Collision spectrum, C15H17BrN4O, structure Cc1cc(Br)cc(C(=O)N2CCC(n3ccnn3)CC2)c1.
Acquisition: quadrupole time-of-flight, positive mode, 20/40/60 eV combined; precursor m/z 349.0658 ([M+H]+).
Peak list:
89.0391 : 6 / 90.0466 : 15 / 168.9652 : 49 / 182.9811 : 5 / 196.9605 : 100 / 280.0338 : 59 / 349.0666 : 10
